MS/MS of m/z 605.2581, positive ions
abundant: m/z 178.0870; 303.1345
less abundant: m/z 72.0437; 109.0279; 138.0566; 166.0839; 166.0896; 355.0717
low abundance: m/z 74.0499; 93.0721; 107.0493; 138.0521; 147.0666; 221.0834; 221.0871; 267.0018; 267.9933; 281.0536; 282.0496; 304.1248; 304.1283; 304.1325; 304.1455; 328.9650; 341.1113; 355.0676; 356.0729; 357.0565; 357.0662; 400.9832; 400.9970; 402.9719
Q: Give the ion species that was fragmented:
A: [2M+H]+
Q: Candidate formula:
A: C16H18N2O4
Q: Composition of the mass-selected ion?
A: C32H37N4O8+
Q: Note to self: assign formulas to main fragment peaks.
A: 303.1345 C16H19N2O4+; 178.0870 C10H12NO2+; 138.0566 C7H8NO2+; 109.0279 C6H5O2+; 107.0493 C7H7O+; 72.0437 C3H6NO+
Q: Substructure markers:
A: 107.0493 = hydroxybenzyl
Q: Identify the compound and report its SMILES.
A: CNC(=O)COc1ccc(CNC(=O)c2ccc(C)o2)cc1
Q: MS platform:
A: Bruker timsTOF Pro 2
Q: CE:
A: 20/40/60 eV combined
Q: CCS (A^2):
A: 228.2
